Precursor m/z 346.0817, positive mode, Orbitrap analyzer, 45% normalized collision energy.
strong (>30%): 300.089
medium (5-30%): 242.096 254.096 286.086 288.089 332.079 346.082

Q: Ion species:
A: [M+H]+
Q: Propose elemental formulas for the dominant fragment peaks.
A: 300.089 C19H12N2O2+, 254.096 C19H12N+
Q: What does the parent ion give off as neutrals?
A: NO2 (a nitro radical) to 300.089
Q: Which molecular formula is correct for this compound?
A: C19H11N3O4
Q: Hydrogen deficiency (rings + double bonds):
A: 16
Q: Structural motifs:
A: nitro, benzene ring, pyridine
Q: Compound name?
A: 3,8-Dinitro-6-phenylphenanthridine
Q: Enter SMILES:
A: O=[N+]([O-])c1ccc2c(c1)nc(-c1ccccc1)c1cc([N+](=O)[O-])ccc12
